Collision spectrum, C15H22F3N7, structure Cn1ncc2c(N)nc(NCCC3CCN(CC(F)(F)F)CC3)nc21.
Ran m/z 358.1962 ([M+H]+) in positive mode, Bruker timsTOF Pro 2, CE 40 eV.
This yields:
110.0216 46, 112.0373 145, 126.0531 127, 138.0532 183, 148.0623 40, 165.0890 137, 166.0849 116, 177.0892 194, 191.1046 23, 194.1159 999, 259.1678 69, 358.1971 38
